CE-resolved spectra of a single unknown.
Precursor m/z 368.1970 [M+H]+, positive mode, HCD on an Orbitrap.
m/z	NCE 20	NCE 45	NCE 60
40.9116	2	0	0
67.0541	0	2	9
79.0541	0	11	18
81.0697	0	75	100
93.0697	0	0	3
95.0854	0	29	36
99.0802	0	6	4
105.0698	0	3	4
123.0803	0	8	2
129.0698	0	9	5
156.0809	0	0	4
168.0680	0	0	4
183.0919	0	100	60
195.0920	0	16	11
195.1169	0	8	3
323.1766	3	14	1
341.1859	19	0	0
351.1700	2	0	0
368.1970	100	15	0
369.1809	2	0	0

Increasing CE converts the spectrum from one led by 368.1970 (C21H26N3O3+) to one led by 81.0697 (C6H9+).
- Assign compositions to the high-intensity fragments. 323.1766 C20H23N2O2+, 195.0920 C13H11N2+, 183.0919 C12H11N2+, 95.0854 C7H11+, 81.0697 C6H9+, 79.0541 C6H7+
- Molecular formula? C21H25N3O3
- Give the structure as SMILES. Cc1nc(C)c(-c2ccc(C3CCC(CC(=O)O)CC3)cc2)nc1C(N)=O
